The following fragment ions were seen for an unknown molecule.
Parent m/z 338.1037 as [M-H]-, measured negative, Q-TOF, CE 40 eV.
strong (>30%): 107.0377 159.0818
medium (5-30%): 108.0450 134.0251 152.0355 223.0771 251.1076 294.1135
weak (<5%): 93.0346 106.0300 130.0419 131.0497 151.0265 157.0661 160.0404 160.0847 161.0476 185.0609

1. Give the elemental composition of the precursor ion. C19H16NO5-
2. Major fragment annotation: 294.1135 C18H16NO3-; 185.0609 C12H9O2-; 159.0818 C11H11O-; 157.0661 C11H9O-; 152.0355 C7H6NO3-; 134.0251 C7H4NO2-; 107.0377 C6H5NO-; 93.0346 C6H5O-
3. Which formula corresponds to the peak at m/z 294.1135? C18H16NO3-
4. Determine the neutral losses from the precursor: CO2 (carbon dioxide) to 294.1135
5. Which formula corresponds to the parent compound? C19H17NO5
6. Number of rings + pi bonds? 12
7. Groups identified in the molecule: carboxylic acid, amide, phenol, benzene ring
8. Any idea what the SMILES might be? c12ccccc1C1(CCO2)CC1C(=O)Nc1ccc(O)c(C(=O)O)c1
